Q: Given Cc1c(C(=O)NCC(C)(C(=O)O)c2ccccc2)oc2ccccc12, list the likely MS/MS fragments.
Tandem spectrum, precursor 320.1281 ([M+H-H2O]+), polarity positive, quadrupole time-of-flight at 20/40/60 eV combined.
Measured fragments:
mass|Relative|label
159.045|100|C10H7O2+
292.133|31|C19H18NO2+
103.055|22|C8H7+
77.038|7|C6H5+
131.050|3|C9H7O+
Collision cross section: 172.1
